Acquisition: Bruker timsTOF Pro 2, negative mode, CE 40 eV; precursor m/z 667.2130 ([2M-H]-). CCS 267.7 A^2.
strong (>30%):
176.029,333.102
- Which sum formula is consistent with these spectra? C15H18N4O3S
- Fragment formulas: 333.102 C15H17N4O3S-; 176.029 C8H6N3S-
- Structural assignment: O=C(NCC1(O)CCOCC1)Nc1nnc(-c2ccccc2)s1
- Library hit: 1-[(4-hydroxyoxan-4-yl)methyl]-3-(5-phenyl-1,3,4-thiadiazol-2-yl)urea
